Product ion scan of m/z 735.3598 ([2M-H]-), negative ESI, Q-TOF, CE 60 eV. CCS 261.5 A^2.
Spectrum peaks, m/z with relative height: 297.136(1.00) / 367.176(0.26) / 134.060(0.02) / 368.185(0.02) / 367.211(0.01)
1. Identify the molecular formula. C20H24N4O3
2. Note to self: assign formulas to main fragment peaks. 367.176 C20H23N4O3-; 297.136 C16H17N4O2-
3. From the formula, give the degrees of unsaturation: 11
4. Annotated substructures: amide, phenol, aniline nitrogen, benzene ring, pyridine, piperazine
5. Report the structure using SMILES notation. N1(C(=O)c2ccnc(NC(=O)C(C)C)c2)CCN(c2cccc(O)c2)CC1
